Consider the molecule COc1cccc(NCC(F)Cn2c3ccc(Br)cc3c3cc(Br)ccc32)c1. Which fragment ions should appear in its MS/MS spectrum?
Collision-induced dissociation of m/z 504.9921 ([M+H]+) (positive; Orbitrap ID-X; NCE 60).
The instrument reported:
204.081 (999), 136.076 (611), 205.089 (353), 256.984 (149), 162.091 (140), 335.902 (94), 303.006 (85), 281.992 (67), 244.984 (63), 108.057 (53), 284.007 (44), 147.068 (41), 131.073 (41), 160.076 (39), 257.992 (34), 130.065 (33)
